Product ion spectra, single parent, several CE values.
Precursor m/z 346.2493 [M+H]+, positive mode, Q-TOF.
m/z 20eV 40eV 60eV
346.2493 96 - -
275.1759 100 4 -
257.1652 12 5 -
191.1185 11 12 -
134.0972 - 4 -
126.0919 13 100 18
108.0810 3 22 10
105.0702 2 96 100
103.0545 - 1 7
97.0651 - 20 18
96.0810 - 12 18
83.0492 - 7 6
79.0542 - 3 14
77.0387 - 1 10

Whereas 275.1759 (C16H23N2O2+) is the most intense fragment under gentle conditions, 105.0702 (C8H9+) prevails under harsh ones.
Empirical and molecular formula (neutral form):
C20H31N3O2
Canonical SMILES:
Cc1cccc(CNC(=O)CN2CCC(CO)(NCC3CC3)CC2)c1
